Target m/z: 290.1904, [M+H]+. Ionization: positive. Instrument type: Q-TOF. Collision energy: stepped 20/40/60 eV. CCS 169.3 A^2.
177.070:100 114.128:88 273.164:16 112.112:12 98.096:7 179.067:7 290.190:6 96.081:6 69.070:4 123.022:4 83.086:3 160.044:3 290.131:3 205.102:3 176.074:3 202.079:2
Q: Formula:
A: C13H27N3O2S
Q: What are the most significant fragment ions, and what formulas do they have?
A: 273.164 C13H25N2O2S+, 177.070 C6H13N2O2S+, 123.022 C2H7N2O2S+, 114.128 C7H16N+, 112.112 C7H14N+, 98.096 C6H12N+, 96.081 C6H10N+, 69.070 C5H9+
Q: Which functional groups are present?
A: primary amine; sulfonamide; piperidine
Q: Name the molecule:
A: 1-[(3,5-dimethylpiperidin-1-yl)sulfonyl]-2-methylpiperidin-4-amine
Q: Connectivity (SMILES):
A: S(=O)(=O)(N1CC(C)CC(C)C1)N1CCC(N)CC1C
